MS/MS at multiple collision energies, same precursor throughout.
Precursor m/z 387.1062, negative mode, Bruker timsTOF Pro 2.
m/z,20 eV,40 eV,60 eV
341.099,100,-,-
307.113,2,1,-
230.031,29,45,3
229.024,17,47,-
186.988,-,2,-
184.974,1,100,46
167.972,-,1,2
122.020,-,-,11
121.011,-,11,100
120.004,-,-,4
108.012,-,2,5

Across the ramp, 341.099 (C15H21N2O3S2-) is the base peak at the low end and 121.011 (C7H5S-) at the high end.
adduct	[M+HCOO]-
fragments	341.099 C15H21N2O3S2-; 230.031 C9H12NO2S2-; 184.974 C7H5O2S2-; 122.020 C7H6S-; 121.011 C7H5S-
formula	C15H22N2O3S2
smiles	CC(SCc1cccc(S(=O)(=O)N(C)C)c1)C(=O)NC1CC1
name	N-cyclopropyl-2-({[3-(dimethylsulfamoyl)phenyl]methyl}sulfanyl)propanamide
